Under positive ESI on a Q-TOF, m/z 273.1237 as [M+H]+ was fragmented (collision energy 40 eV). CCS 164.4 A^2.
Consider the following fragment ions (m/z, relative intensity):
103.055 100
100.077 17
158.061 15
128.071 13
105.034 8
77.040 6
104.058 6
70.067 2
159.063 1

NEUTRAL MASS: 272.1161
PRECURSOR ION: C15H17N2O3+
FRAGMENTS: 158.061 C10H8NO+, 128.071 C6H10NO2+, 100.077 C5H10NO+, 77.040 C6H5+
DIAGNOSTIC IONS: 77.040 = phenyl
FORMULA: C15H16N2O3
RDBE: 9
GROUPS: carboxylic acid, tertiary amine, benzene ring, pyrrolidine
SMILES: O=C(O)C1CCCN1Cc1ncc(-c2ccccc2)o1
